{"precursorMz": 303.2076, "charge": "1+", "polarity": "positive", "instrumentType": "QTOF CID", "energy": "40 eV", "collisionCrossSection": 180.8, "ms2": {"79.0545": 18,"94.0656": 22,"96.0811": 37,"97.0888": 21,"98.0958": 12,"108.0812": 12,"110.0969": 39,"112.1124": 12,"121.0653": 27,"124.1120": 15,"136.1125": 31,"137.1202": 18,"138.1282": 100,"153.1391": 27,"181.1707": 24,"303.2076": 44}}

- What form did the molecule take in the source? [M+H]+
- Neutral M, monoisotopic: 302.1994
- Assigned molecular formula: C18H26N2O2
- Main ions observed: 181.1707 C11H21N2+, 153.1391 C9H17N2+, 138.1282 C9H16N+, 136.1125 C9H14N+, 121.0653 C8H9O+, 110.0969 C7H12N+, 96.0811 C6H10N+, 94.0656 C6H8N+
- SMILES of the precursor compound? CC(Oc1ccccc1)C(=O)NC1CC2CCCC(C1)N2C
